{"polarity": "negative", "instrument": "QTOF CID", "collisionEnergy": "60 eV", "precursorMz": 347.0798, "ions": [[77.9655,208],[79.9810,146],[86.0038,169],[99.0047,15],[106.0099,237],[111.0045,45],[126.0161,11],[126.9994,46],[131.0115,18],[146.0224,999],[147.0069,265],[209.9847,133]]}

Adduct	[M-H]-
Neutral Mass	348.0868
Candidate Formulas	C13H15F3N4O2S (+0.8 ppm), C13H18F2N4OS2 (-5.6 ppm), C12H17FN4O5S (-9.5 ppm); 108 CHNOPSFCl formulas within 10 ppm
Formula	C13H15F3N4O2S
Smiles	Cc1nnc(C(NS(=O)(=O)c2cc(F)c(F)c(F)c2)C(C)C)[nH]1
Name	3,4,5-trifluoro-N-[2-methyl-1-(5-methyl-4H-1,2,4-triazol-3-yl)propyl]benzene-1-sulfonamide
